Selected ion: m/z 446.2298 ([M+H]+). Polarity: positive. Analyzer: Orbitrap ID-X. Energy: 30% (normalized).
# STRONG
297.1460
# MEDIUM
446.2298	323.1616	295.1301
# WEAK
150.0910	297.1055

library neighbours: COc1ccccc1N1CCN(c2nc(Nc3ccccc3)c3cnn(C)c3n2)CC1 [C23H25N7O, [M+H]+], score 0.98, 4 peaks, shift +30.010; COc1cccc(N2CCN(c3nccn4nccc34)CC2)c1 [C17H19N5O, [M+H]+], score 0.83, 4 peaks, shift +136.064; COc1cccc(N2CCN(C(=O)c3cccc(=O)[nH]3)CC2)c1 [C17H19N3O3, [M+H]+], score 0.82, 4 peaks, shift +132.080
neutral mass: 445.2226
formula: C24H27N7O2
precursor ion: C24H28N7O2+
fragments: 323.1616 C17H19N6O+; 297.1460 C15H17N6O+; 295.1301 C15H15N6O+
smiles: c1(OC)cccc(Nc2nc(N3CCN(c4ccccc4OC)CC3)nc3c2cnn3C)c1
